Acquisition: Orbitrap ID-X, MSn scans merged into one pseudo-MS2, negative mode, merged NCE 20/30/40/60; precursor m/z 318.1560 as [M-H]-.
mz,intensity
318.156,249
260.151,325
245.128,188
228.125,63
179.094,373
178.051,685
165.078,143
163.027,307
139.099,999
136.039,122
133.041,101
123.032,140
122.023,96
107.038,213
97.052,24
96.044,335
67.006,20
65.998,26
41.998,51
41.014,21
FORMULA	C15H21N5O3
SMILES	COc1cn(CC(=O)Nc2n[nH]c(CC(C)C)n2)c(C)cc1=O
